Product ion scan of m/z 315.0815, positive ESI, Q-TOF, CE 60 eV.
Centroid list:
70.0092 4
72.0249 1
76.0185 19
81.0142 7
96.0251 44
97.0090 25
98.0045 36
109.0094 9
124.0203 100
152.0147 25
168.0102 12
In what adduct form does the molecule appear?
[M+H]+
Anyone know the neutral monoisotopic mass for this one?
314.0737
Molecular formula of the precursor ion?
C13H16FN2O4S+
Note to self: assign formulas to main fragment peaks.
152.0147 C7H3FNO2+; 124.0203 C6H3FNO+
Fragment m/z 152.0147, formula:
C7H3FNO2+
Loss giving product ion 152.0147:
C6H13NO2S
Formula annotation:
C13H15FN2O4S
Number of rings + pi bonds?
7
Anyone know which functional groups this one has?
sulfonamide, benzene ring, aryl fluoride
Translate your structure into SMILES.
CCC1(C)CN(S(=O)(=O)c2cc3oc(=O)[nH]c3cc2F)C1
